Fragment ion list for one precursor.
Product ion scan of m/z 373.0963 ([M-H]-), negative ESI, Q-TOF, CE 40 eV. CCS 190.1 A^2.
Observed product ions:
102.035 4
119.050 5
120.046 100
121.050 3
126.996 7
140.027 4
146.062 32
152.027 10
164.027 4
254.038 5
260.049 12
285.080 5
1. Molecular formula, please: C19H19ClN2O4
2. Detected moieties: carboxylic acid, amide, aniline nitrogen, benzene ring, morpholine, aryl chloride
3. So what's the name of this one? 3-({[5-chloro-2-(morpholin-4-yl)phenyl]methyl}carbamoyl)benzoic acid
4. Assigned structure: O=C(O)c1cccc(C(=O)NCc2cc(Cl)ccc2N2CCOCC2)c1
